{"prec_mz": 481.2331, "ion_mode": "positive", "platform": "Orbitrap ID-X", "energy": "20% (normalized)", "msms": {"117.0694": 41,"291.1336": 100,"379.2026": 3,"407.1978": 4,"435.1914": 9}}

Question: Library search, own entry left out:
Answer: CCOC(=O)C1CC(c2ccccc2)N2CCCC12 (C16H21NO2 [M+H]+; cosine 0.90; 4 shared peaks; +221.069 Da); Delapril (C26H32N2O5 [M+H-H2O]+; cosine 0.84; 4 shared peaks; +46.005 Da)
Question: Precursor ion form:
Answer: [M+H-H2O]+
Question: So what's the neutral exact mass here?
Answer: 498.2366
Question: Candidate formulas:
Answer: C27H34N2O7 (-0.4 ppm), C28H35FN2O3S (+2.3 ppm), C15H38Cl2F2N10S (+3.4 ppm), C21H39ClN2O9 (+4.0 ppm); 118 CHNOPSFCl formulas within 5 ppm
Question: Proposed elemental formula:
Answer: C27H34N2O7
Question: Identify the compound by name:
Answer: Moexipril
Question: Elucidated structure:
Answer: CCOC(=O)C(CCc1ccccc1)NC(C)C(=O)N1Cc2cc(OC)c(OC)cc2CC1C(=O)O
